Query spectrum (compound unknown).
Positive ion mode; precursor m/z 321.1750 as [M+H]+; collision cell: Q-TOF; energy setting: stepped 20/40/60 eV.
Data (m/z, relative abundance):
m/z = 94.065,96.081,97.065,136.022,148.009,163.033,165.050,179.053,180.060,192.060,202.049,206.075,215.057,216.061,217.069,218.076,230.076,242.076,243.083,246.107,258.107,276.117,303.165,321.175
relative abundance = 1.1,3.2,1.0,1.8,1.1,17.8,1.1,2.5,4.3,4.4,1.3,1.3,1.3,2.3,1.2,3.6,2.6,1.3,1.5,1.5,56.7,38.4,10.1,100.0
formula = C16H24N4OS
smiles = Cc1sc2ncnc(N3CCCC(O)(CN(C)C)C3)c2c1C
name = 3-[(dimethylamino)methyl]-1-{5,6-dimethylthieno[2,3-d]pyrimidin-4-yl}piperidin-3-ol
